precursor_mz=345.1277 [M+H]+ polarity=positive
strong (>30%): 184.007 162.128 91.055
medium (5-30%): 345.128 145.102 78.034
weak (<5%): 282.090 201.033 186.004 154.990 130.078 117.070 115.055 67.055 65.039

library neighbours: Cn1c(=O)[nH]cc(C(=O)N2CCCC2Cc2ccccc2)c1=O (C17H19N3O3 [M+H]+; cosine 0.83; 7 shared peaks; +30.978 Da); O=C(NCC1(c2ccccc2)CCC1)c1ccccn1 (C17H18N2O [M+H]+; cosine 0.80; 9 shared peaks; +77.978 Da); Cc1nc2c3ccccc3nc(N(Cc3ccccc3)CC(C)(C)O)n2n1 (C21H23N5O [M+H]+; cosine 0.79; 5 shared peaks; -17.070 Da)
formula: C18H20N2O3S
smiles: O=C(CS(=O)(=O)c1ccccn1)NCC1(c2ccccc2)CCC1
name: N-[(1-phenylcyclobutyl)methyl]-2-(pyridine-2-sulfonyl)acetamide
instrument: Bruker timsTOF Pro 2
collision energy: stepped 20/40/60 eV
ccs: 181.1
